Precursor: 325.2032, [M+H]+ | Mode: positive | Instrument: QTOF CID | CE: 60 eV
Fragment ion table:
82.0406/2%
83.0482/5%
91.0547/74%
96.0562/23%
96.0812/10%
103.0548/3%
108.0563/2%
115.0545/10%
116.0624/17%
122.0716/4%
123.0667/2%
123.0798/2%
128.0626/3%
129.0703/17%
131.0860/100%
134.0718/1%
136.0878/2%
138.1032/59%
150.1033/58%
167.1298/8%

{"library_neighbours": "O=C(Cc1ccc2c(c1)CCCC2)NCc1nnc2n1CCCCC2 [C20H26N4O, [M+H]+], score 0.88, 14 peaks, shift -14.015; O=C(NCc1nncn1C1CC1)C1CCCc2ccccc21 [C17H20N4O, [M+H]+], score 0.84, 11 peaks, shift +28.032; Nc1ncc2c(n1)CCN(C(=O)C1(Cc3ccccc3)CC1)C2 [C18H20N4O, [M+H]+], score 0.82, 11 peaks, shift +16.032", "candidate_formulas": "C19H24N4O (+2.8 ppm), C15H29FO6 (+3.4 ppm), C16H34ClO2P (-7.9 ppm); 23 CHNOPSFCl formulas within 10 ppm", "formula": "C19H24N4O", "smiles": "C(NC(=O)C1CCCc2ccccc21)c1nnc2n1CCCCC2"}
